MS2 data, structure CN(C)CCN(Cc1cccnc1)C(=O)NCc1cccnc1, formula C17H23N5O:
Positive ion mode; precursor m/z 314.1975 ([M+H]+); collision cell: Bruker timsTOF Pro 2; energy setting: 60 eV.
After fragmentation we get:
# Faint, ≤ 5 %
70.066 [C4H8N+] 94.066 [C6H8N+] 135.056 [C7H7N2O+] 135.093 [C8H11N2+]
# Moderate, 5–30 %
65.039 72.081 [C4H10N+] 106.066 [C7H8N+]
# Intense, > 30 %
92.050 [C6H6N+]
Ion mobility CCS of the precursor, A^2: 175.8
